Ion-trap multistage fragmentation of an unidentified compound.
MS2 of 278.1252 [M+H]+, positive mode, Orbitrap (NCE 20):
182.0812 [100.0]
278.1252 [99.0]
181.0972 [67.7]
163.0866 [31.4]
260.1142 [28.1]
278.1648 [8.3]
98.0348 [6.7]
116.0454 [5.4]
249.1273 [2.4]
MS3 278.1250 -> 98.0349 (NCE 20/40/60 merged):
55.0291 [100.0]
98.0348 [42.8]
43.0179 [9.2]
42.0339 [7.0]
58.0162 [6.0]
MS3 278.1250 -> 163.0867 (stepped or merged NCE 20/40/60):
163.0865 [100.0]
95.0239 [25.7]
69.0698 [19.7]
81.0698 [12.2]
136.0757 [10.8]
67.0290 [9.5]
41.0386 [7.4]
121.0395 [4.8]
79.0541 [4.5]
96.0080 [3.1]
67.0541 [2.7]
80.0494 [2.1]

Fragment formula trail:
C12H16N5O3+ -(C9H12N2O2)-> C3H4N3O+
C12H16N5O3+ -(C3H5N3O2)-> C9H11N2O+
FORMULA: C12H15N5O3
SMILES: O=C(NCc1nc(=O)[nH][nH]1)c1coc(C2CCCC2)n1
NAME: 2-cyclopentyl-N-[(5-oxo-4,5-dihydro-1H-1,2,4-triazol-3-yl)methyl]-1,3-oxazole-4-carboxamide
